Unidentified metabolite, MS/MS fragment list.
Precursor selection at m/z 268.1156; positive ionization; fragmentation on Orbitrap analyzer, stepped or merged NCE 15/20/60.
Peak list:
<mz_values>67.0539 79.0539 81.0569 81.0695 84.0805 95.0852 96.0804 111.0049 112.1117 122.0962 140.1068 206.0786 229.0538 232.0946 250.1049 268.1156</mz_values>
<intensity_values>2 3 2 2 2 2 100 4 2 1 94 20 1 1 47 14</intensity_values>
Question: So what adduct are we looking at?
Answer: [M+H]+
Question: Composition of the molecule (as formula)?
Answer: C11H16F3NO3
Question: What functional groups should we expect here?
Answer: carboxylic acid, amide, piperidine, trifluoromethyl
Question: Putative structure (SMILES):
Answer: O=C(O)CCC1CCCN(C(=O)CC(F)(F)F)C1
